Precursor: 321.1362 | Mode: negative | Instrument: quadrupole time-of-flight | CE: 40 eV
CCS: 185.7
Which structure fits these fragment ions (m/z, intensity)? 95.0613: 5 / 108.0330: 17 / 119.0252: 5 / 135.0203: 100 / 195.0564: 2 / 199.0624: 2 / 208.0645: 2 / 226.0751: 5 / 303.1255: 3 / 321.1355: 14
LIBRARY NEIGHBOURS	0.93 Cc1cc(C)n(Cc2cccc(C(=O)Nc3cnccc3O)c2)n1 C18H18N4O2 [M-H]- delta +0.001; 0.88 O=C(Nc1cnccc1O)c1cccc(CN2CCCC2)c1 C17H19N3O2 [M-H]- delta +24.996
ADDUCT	[M-H]-
NEUTRAL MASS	322.1430
CANDIDATE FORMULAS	C12H23ClF4N2O (-0.1 ppm), C11H18N10S (-0.6 ppm), C18H18N4O2 (+1.6 ppm), C14H23FO7 (+2.2 ppm); 41 CHNOPSFCl formulas within 10 ppm
FORMULA	C18H18N4O2
FRAGMENTS	226.0751 C13H10N2O2-; 135.0203 C6H3N2O2-; 119.0252 C6H3N2O-; 108.0330 C5H4N2O-; 95.0613 C5H7N2-
GROUPS	amide, benzene ring, pyridine, pyrazole
SMILES	Cc1cc(C)n(Cc2ccc(C(=O)Nc3cnccc3O)cc2)n1
